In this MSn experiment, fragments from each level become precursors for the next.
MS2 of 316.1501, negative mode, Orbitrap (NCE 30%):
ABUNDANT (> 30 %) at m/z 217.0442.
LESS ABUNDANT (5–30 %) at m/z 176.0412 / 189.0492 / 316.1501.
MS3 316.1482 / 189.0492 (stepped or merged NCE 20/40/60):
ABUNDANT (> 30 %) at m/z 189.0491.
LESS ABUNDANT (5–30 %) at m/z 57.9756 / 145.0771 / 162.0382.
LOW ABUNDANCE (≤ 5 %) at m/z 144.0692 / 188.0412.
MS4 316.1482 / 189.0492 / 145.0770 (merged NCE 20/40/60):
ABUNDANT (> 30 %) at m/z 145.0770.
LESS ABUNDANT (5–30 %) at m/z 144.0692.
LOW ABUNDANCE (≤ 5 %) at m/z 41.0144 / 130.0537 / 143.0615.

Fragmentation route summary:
C17H22N3OS-, minus C7H13NO gives C10H9N2S-, minus CS gives C9H9N2-
Adduct: [M-H]-
Formula: C17H23N3OS
Smiles: C1CCCCN(C(=O)CSc2nc3cc(C)c(C)cc3[nH]2)C1
